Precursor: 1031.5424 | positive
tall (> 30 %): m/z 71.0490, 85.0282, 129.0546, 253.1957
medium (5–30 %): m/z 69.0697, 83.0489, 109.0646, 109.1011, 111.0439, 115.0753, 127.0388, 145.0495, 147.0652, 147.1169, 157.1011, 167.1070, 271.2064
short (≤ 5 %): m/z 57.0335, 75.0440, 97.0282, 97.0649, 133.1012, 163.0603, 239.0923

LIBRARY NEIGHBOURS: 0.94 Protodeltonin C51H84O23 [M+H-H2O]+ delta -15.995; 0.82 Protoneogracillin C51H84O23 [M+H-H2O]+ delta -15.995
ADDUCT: [M+H-H2O]+
FORMULA: C51H84O22
PRECURSOR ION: C51H83O21+
FRAGMENTS: 147.0652 C6H11O4+; 129.0546 C6H9O3+; 127.0388 C6H7O3+; 111.0439 C6H7O2+; 85.0282 C4H5O2+; 83.0489 C5H7O+; 71.0490 C4H7O+; 69.0697 C5H9+
CLASS: Steroids and steroid derivatives / Steroidal glycosides
NAME: Protodioscin
SMILES: CC(CCC1(O)OC2CC3C4CC=C5CC(OC6OC(CO)C(OC7OC(C)C(O)C(O)C7O)C(O)C6OC6OC(C)C(O)C(O)C6O)CCC5(C)C4CCC3(C)C2C1C)COC1OC(CO)C(O)C(O)C1O
INSTRUMENT: Orbitrap ID-X
COLLISION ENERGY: 30% (normalized)
